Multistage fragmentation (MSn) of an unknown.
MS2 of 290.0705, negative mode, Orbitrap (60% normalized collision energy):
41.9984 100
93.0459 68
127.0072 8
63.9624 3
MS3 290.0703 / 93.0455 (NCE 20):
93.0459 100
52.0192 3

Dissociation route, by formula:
C14H13ClN3O2-, minus C9H8ClNO2 gives C5H5N2-
Q: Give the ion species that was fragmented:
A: [M-H]-
Q: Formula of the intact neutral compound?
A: C14H14ClN3O2
Q: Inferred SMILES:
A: COc1cc(Cl)ccc1C(=O)N1CCc2nc[nH]c2C1
Q: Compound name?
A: 5-(4-CHLORO-2-METHOXYBENZOYL)-4,5,6,7-TETRAHYDRO-1H-IMIDAZO[4,5-C]PYRIDINE
